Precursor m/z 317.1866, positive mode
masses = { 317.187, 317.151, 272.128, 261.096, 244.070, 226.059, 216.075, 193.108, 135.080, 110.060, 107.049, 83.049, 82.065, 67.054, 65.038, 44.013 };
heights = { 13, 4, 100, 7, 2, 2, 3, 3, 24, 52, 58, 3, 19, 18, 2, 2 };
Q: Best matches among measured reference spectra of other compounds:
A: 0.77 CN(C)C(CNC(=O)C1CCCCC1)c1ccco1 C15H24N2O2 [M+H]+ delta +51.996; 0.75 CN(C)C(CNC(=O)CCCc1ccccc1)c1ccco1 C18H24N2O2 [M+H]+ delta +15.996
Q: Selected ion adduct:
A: [M+H]+
Q: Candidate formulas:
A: C13H27F3N2OS (-0.9 ppm), C18H24N2O3 (+2.0 ppm), C8H25FN8O2S (-3.8 ppm); 14 CHNOPSFCl formulas within 5 ppm
Q: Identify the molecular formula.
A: C18H24N2O3
Q: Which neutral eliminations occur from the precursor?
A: C2H7N (dimethylamine or ethylamine) to 272.128
Q: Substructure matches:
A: amide; tertiary amine; benzene ring; furan
Q: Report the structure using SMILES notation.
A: CCOc1ccc(CC(=O)NCC(c2ccco2)N(C)C)cc1
Q: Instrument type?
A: Orbitrap ID-X
Q: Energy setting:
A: merged NCE 15/20/60
